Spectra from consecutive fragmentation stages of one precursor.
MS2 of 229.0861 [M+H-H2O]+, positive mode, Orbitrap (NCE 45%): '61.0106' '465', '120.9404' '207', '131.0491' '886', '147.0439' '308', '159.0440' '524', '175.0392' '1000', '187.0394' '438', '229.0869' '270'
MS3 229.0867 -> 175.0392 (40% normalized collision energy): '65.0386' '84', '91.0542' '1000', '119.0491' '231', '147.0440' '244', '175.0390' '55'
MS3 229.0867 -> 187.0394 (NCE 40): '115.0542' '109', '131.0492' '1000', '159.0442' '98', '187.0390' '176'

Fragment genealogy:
C14H13O3+ -(C4H6)-> C10H7O3+
C14H13O3+ -(C3H6)-> C11H7O3+
Question: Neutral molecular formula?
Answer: C14H14O4
Question: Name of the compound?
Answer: Decursinol
Question: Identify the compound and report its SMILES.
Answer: CC1(C)Oc2cc3oc(=O)ccc3cc2CC1O
